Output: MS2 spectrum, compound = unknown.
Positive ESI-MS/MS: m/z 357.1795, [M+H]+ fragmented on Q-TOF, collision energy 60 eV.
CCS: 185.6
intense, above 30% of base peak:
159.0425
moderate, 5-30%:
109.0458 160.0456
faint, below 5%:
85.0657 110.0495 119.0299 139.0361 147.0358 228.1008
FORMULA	C18H23F3N2O2
GROUPS	amide, tertiary amine, benzene ring, pyrrolidine, trifluoromethyl
SMILES	O=C(NC1CCN(Cc2ccc(C(F)(F)F)cc2)C1)C1CCOCC1
